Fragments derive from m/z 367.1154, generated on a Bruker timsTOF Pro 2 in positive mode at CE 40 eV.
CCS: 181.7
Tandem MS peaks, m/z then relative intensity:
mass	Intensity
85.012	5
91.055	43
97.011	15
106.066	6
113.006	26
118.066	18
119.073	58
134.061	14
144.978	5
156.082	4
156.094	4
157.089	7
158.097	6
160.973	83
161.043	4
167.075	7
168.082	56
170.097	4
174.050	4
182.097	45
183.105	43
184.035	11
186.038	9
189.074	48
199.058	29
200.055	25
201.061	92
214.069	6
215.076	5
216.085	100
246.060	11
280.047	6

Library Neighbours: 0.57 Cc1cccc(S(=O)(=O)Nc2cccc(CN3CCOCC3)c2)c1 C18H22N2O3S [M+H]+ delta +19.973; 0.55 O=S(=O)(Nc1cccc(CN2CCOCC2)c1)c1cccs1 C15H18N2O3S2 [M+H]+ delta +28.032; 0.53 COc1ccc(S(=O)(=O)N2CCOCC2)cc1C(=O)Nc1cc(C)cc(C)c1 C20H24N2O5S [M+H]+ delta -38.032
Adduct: [M+H]+
Candidate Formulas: C13H25ClF2O5S (+0.5 ppm), C17H22N2O3S2 (+2.6 ppm), C20H16ClFN4 (+9.2 ppm), C13H24ClN4O2PS (+9.6 ppm); 128 CHNOPSFCl formulas within 10 ppm
Formula: C17H22N2O3S2
Precursor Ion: C17H23N2O3S2+
Fragments: 160.973 C5H5O2S2+; 119.073 C8H9N+; 91.055 C7H7+
Diagnostic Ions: 91.055 = benzyl/tropylium
Groups: tertiary amine; aniline nitrogen; sulfonamide; benzene ring; morpholine; thiophene
Smiles: Cc1ccc(S(=O)(=O)Nc2cc(CN3CCOCC3)ccc2C)s1
